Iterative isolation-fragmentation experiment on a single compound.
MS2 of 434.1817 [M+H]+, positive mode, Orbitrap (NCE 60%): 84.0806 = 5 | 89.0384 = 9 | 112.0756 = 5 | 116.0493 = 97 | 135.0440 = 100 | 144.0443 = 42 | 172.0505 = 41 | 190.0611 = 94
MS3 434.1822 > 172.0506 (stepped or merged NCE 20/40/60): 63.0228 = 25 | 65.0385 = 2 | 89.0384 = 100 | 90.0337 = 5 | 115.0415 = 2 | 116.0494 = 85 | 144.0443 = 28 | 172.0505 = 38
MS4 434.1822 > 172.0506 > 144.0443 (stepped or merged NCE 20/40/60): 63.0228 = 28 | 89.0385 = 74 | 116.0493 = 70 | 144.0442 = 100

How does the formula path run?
C23H24N5O4+ -(C14H18N2O3)-> C9H6N3O+ -(N2)-> C9H6NO+
Q: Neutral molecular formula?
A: C23H23N5O4
Q: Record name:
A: N-[(2H-1,3-BENZODIOXOL-5-YL)METHYL]-1-[5-(PYRIDIN-4-YL)-1H-PYRAZOLE-3-CARBONYL]PIPERIDINE-3-CARBOXAMIDE
Q: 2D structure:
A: c1(-c2ccncc2)cc(C(=O)N2CCCC(C(=O)NCc3ccc4c(c3)OCO4)C2)[nH]n1
